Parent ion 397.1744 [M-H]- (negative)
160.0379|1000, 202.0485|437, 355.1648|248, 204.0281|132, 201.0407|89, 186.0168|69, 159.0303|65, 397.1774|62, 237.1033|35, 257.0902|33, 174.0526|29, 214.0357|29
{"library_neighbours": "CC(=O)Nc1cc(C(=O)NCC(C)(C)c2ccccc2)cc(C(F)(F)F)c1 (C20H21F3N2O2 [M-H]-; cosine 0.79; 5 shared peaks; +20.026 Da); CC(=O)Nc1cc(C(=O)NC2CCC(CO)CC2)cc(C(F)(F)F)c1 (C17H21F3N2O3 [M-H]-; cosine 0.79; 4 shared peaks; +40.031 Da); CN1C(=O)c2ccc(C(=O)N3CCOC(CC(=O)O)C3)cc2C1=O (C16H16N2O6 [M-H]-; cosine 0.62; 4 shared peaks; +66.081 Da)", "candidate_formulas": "C20H25F3N2O3 (-0.1 ppm), C14H26F3N6O2P (+2.5 ppm), C15H29ClF2N6S (-3.6 ppm), C23H30N2S2 (-8.4 ppm), C15H23F5N6O (-9.2 ppm); 98 CHNOPSFCl formulas within 10 ppm", "formula": "C20H25F3N2O3", "smiles": "C12(CCCC1)CN(C(=O)c1cc(NC(C)=O)cc(C(F)(F)F)c1)CC(C)(C)O2", "instrument": "Bruker timsTOF Pro 2", "collision_energy": "60 eV", "ccs": "193.2"}
